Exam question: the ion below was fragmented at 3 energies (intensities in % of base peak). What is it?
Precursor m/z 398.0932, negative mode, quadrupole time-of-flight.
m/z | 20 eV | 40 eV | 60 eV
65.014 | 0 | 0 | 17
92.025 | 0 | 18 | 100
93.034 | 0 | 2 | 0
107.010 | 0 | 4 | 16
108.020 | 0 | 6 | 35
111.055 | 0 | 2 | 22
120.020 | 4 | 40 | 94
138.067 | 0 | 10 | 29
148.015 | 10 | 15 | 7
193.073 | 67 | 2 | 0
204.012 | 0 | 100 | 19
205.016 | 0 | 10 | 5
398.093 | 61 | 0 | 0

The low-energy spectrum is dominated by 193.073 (C8H9N4O2-), the high-energy spectrum by 92.025 (C4H2N3-).
Q: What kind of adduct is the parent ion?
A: [M-H]-
Q: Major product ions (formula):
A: 204.012 C10H6NO2S-, 193.073 C8H9N4O2-, 148.015 C6H2N3O2-, 138.067 C6H8N3O-, 120.020 C5H2N3O-, 111.055 C5H7N2O-, 108.020 C4H2N3O-, 92.025 C4H2N3-
Q: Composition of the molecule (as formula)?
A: C18H17N5O4S
Q: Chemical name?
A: 2-(1,3-dioxaindan-5-yl)-N-{1-[(dimethylcarbamoyl)methyl]-1H-pyrazol-4-yl}-1,3-thiazole-5-carboxamide
Q: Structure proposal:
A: c1nc(-c2ccc3c(c2)OCO3)sc1C(=O)Nc1cnn(CC(=O)N(C)C)c1
